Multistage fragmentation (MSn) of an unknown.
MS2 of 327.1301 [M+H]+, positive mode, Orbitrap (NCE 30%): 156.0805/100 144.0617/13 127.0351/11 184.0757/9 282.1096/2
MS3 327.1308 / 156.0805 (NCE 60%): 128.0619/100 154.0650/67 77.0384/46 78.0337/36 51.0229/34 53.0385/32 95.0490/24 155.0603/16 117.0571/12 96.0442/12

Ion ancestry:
C19H17F2N2O+, minus C8H7F2NO gives C11H10N+
formula	C19H16F2N2O
smiles	O=C(Cc1cccn1-c1ccccc1)NCc1cc(F)ccc1F
name	N-[(2,5-DIFLUOROPHENYL)METHYL]-2-(1-PHENYL-1H-PYRROL-2-YL)ACETAMIDE
